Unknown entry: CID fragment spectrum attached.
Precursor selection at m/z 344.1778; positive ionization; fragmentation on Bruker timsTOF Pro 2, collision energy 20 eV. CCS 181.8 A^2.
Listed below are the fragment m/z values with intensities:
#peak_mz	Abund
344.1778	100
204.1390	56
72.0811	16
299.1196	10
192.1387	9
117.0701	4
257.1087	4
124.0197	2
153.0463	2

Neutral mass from [M+H]+: 344.1778 - 1.0073 = 343.1705 Da.
Taking C19H22FN3O2 from the 44 candidates at 10 ppm (+2.7 ppm error, RDBE 10).
Major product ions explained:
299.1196 C17H16FN2O2+, loss of dimethylamine or ethylamine (C2H7N)
257.1087 C15H14FN2O+, loss of morpholine (C4H9NO)
192.1387 C12H18NO+, loss of C7H5FN2O
117.0701 C9H9+, loss of C10H14FN3O2
72.0811 C4H10N+, loss of C15H13FN2O2
ID: N(CC1OCCN(CC)C1c1ccccc1)C(=O)c1ccncc1F  FORMULA: C19H22FN3O2
